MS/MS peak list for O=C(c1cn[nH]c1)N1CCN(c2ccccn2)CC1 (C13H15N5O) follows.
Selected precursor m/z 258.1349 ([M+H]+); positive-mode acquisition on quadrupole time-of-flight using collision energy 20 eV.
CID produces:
95.025	18 C4H3N2O+
121.077	10 C7H9N2+
138.067	3 C6H8N3O+
164.119	100 C9H14N3+
258.136	50 C13H16N5O+
CCS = 156.7
